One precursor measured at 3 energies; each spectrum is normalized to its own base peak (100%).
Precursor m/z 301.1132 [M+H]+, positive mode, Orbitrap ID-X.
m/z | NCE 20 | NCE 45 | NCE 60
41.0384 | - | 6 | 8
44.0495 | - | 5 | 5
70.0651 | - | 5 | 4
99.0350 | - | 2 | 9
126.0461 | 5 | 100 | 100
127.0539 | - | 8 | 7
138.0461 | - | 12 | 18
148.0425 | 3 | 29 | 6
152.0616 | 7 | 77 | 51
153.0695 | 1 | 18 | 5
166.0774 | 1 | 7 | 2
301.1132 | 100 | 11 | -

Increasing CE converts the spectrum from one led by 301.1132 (C12H18FN4O2S+) to one led by 126.0461 (C5H5FN3+).
Question: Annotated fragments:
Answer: 152.0616 C7H7FN3+, 148.0425 C5H10NO2S+, 138.0461 C6H5FN3+, 126.0461 C5H5FN3+
Question: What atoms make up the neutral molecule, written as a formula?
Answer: C12H17FN4O2S
Question: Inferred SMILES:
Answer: CN(CC1CN(c2ncncc2F)C1)S(=O)(=O)C1CC1
